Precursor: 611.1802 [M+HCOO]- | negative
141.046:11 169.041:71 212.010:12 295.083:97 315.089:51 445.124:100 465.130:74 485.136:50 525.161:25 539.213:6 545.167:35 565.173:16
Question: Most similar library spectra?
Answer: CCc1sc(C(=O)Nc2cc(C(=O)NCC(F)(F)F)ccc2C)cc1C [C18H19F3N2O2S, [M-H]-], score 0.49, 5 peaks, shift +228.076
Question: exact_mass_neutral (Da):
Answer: 566.1824
Question: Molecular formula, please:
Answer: C27H25F3N8OS
Question: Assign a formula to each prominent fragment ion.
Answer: 565.173 C27H24F3N8OS-, 295.083 C13H13F2N4S-, 212.010 C8H4F2N3S-, 169.041 C10H5N2O-, 141.046 C9H5N2-
Question: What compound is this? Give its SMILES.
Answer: N#Cc1cc2cc(CN3CCC(Nc4ncnc5sc(CC(F)(F)F)cc45)CC3)c(O)cc2n1Cc1cn[nH]c1
Question: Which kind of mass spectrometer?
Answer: Orbitrap ID-X, MSn scans merged into one pseudo-MS2
Question: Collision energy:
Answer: stepped or merged NCE 20/30/40/60
